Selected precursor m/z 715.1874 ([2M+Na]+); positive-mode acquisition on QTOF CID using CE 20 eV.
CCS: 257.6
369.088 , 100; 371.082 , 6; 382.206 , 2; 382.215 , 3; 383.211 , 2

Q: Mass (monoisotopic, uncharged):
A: 346.0987
Q: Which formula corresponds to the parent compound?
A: C17H18N2O4S
Q: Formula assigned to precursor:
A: C34H36N4NaO8S2+
Q: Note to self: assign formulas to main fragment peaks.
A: 369.088 C17H18N2NaO4S+
